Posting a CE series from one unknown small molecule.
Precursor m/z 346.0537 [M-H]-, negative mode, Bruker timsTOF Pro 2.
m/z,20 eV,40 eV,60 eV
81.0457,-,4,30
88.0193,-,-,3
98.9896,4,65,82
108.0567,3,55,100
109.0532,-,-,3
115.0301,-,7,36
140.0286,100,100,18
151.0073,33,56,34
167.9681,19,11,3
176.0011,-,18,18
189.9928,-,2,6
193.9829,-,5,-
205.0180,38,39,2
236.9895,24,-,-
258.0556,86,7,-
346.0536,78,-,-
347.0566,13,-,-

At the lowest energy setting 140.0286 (C5H6N3S-) is the base peak; at the highest, 108.0567 (C5H6N3-) is.
Based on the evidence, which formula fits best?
C15H14ClN5OS
Structural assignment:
C=CCn1cnnc1SC(C)C(=O)Nc1ccc(C#N)c(Cl)c1
